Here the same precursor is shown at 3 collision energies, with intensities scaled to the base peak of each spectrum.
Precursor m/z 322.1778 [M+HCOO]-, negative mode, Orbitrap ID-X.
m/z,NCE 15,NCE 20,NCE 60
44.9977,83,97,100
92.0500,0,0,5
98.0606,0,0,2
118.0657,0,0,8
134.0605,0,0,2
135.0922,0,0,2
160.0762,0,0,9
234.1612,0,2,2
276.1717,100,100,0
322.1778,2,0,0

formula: C15H23N3O2
smiles: CNCCCC(=O)NC(C)c1cccc(NC(C)=O)c1
